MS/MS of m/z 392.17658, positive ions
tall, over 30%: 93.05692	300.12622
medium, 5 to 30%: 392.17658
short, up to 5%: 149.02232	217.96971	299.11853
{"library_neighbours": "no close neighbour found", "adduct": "[M+H]+", "candidate_formulas": "C13H20F3N9O2 (+0.3 ppm), C13H29NO12 (+0.8 ppm), C26H21N3O (+2.2 ppm); 49 CHNOPSFCl formulas within 5 ppm", "formula": "C26H21N3O", "class": "Organoheterocyclic compounds / Indoles and derivatives", "name": "Linopirdine", "smiles": "c1cnccc1CC1(Cc2ccncc2)C(=O)N(c2ccccc2)c2ccccc21", "instrument": "Orbitrap ID-X", "collision_energy": "NCE 30%"}
